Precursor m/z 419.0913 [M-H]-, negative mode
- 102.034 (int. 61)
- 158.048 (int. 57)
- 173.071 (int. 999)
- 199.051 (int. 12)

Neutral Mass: 420.0989
Formula: C22H17ClN4O3
Fragments: 173.071 C10H9N2O-
Smiles: n1ccc(Oc2ccc(NC(=O)Cc3nn(C)c(=O)c4ccccc34)cc2Cl)cc1
Name: N-[3-chloro-4-(pyridin-4-yloxy)phenyl]-2-(3-methyl-4-oxo-3,4-dihydrophthalazin-1-yl)acetamide
Instrument: Orbitrap ID-X
Collision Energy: NCE 30%
